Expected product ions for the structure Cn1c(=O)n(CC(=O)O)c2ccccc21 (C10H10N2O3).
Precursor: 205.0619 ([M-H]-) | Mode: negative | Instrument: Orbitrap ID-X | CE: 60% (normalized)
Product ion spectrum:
LARGE (above 30% of base peak): [132.0323; 102.0344; 131.0609; 147.0557]
MEDIUM (5-30%): [41.9981; 117.0453; 106.0656; 116.0373]
